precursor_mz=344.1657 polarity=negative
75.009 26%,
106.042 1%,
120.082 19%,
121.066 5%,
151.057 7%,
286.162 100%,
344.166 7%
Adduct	[M-H]-
Formula	C20H24FNO3
Smiles	Cc1cc(C)cc(OCC(=O)NCC(CO)Cc2ccc(F)cc2)c1
Instrument	Bruker timsTOF Pro 2
Collision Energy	20 eV
Ccs	184.7
